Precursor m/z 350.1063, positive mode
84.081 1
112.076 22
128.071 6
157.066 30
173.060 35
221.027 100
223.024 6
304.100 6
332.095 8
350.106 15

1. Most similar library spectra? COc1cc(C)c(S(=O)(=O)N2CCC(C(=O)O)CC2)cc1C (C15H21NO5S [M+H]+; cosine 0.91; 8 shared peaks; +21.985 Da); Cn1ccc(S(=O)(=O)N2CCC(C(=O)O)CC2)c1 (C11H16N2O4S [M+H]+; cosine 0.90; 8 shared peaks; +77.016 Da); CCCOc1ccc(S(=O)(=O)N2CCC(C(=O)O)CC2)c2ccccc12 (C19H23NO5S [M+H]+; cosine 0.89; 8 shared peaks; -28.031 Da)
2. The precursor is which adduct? [M+H]+
3. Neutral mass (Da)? 349.0984
4. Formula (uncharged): C17H19NO5S
5. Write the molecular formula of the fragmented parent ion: C17H20NO5S+
6. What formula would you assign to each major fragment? 221.027 C11H9O3S+; 157.066 C11H9O+; 112.076 C6H10NO+
7. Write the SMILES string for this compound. COc1ccc(S(=O)(=O)N2CCC(C(=O)O)CC2)c2ccccc12
8. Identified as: 1-[(4-methoxynaphthalen-1-yl)sulfonyl]piperidine-4-carboxylic acid
9. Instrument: Bruker timsTOF Pro 2
10. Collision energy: 20 eV
11. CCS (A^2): 174.4
